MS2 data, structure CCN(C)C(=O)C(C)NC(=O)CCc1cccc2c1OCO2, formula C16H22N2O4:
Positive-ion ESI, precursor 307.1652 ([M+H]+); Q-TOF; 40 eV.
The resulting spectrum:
```
• 77.0389 [4]
• 86.0969 [3]
• 91.0548 [9]
• 119.0497 [7]
• 131.1185 [2]
• 135.0447 [100]
• 149.0602 [46]
• 177.0556 [4]
```
